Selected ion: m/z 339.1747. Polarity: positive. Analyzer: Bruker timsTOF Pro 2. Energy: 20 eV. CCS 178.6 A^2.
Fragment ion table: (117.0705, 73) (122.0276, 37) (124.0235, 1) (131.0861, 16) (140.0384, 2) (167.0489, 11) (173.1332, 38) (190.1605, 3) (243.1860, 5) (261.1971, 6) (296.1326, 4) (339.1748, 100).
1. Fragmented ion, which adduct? [M+H]+
2. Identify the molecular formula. C17H26N2O3S
3. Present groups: amide, sulfonamide, benzene ring
4. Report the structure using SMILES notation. CC(C)C1CC(CNC(=O)CN(C)S(C)(=O)=O)c2ccccc21
